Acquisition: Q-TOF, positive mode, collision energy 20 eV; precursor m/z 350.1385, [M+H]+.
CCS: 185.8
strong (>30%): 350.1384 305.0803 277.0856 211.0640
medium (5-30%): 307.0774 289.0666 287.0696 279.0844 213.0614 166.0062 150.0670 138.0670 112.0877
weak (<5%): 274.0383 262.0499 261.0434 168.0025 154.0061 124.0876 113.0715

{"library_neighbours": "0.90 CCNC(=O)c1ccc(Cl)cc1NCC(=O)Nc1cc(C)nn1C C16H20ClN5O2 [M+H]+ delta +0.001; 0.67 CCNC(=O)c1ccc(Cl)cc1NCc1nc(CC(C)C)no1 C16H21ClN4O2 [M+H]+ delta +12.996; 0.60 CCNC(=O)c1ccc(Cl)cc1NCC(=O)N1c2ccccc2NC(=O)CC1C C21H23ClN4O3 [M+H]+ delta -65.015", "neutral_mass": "349.1306", "candidate_formulas": "C19H21F2NOS (+0.1 ppm), C13H21ClFN5O3 (-1.4 ppm), C16H20ClN5O2 (+1.9 ppm), C13H24Cl2F3N3 (+3.7 ppm), C9H16F5N7O2 (+7.6 ppm); 71 CHNOPSFCl formulas within 10 ppm", "formula": "C16H20ClN5O2", "precursor_ion": "C16H21ClN5O2+", "groups": "amide; aniline nitrogen; benzene ring; pyrazole; aryl chloride", "smiles": "CCNC(=O)c1cc(Cl)ccc1NCC(=O)Nc1cc(C)nn1C", "name": "5-chloro-2-({[(1,3-dimethyl-1H-pyrazol-5-yl)carbamoyl]methyl}amino)-N-ethylbenzamide"}
